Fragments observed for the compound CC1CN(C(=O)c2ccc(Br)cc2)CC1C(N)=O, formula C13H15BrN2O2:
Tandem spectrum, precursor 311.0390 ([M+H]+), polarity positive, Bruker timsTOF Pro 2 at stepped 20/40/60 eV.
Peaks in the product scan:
Ion m/z    Rel. Int.  annotation
76.0319    2          C6H4+
154.9498   55         C6H4Br+
182.9452   100        C7H4BrO+
294.0128   16         C13H13BrNO2+
311.0406   20         C13H16BrN2O2+
CCS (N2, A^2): 161.8
